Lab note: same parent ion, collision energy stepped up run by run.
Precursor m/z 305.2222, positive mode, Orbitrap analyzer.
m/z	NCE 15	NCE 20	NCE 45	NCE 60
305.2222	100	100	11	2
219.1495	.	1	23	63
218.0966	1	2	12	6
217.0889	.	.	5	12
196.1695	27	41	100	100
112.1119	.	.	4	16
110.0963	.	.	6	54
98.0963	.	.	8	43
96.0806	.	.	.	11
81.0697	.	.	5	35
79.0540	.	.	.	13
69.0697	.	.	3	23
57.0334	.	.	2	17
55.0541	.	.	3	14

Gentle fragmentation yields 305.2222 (C18H29N2O2+) as the main ion, while stronger fragmentation makes 196.1695 (C12H22NO+) the main ion.
{"adduct": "[M+H]+", "formula": "C18H28N2O2", "smiles": "Cc1cnccc1OCC1CCN(CC2CCCOC2)CC1"}
